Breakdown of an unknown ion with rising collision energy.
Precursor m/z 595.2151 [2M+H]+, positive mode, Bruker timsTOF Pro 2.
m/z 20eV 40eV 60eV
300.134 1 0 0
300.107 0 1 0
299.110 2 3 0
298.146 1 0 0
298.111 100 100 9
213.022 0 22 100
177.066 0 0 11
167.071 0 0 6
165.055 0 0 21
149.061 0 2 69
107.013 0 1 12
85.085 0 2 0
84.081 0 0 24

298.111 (C14H20NO4S+) is most intense at low collision energy but is overtaken by 213.022 (C9H9O4S+) at high collision energy.
Formula: C14H19NO4S
Smiles: c1c(S(=O)(=O)N2CCCCC2)ccc2c1OCCCO2
